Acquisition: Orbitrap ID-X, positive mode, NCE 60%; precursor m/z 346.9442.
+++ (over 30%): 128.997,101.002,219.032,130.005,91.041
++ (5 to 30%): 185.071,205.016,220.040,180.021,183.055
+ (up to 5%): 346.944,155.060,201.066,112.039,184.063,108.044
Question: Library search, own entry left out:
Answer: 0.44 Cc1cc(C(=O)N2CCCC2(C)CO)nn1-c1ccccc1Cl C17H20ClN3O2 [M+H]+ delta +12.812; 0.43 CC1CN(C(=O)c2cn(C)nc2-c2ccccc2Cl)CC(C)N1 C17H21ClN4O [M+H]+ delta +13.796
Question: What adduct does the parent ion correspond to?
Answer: [M+H]+
Question: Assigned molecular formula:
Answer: C11H8ClIN2O
Question: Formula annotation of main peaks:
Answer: 220.040 C11H9ClN2O+; 219.032 C11H8ClN2O+; 205.016 C10H6ClN2O+; 185.071 C11H9N2O+; 183.055 C11H7N2O+; 130.005 C5H5ClNO+; 128.997 C5H4ClNO+; 91.041 C6H5N+
Question: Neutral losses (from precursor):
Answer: I (an iodine radical) to 220.040; HI (hydrogen iodide) to 219.032
Question: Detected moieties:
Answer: pyridine; aryl chloride
Question: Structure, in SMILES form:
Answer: O(c1ccnc(Cl)c1)c1ccc(I)nc1C
